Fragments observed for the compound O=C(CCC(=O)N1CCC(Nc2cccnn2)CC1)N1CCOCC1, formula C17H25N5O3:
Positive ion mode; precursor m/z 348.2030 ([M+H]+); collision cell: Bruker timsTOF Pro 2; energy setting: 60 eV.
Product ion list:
1) 142.087|1000 C7H12NO2+
2) 134.072|980 C7H8N3+
3) 170.082|656 C8H12NO3+
4) 162.103|652 C9H12N3+
5) 114.056|631 C5H8NO2+
6) 108.057|557 C5H6N3+
7) 96.057|314 C4H6N3+
8) 84.082|230 C5H10N+
9) 138.092|137 C8H12NO+
10) 148.087|133 C8H10N3+
11) 88.077|112 C4H10NO+
12) 84.046|103 C4H6NO+
